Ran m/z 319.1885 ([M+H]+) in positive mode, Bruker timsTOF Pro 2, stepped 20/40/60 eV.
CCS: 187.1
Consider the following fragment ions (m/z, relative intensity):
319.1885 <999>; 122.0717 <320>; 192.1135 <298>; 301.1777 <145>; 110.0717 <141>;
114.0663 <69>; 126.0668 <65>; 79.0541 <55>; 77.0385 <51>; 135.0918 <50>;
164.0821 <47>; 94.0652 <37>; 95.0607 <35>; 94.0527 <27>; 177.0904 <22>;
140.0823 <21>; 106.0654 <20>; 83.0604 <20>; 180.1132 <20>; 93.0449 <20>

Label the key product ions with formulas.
301.1777 C15H21N6O+, 192.1135 C10H14N3O+, 122.0717 C6H8N3+, 114.0663 C4H8N3O+, 110.0717 C5H8N3+
Top-ranked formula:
C15H22N6O2
Functional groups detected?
alcohol; pyrimidine
Predicted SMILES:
Cc1cc(NCC2CC(c3nn(C)c(=O)n3C)CC2O)ncn1
